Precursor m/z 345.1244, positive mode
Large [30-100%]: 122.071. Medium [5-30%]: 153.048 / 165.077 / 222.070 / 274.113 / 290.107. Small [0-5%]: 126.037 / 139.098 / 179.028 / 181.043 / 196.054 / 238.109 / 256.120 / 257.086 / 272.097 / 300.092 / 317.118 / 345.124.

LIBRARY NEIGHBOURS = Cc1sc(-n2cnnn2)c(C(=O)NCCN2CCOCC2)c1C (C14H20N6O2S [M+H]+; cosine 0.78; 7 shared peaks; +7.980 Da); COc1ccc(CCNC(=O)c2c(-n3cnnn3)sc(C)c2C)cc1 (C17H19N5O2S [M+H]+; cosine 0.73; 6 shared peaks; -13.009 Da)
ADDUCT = [M+H]+
NEUTRAL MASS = 344.1168
FORMULA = C14H16N8OS
SMILES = N(CCNC(=O)c1c(-n2cnnn2)sc(C)c1C)c1ncccn1
INSTRUMENT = Orbitrap ID-X
COLLISION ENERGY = NCE 15
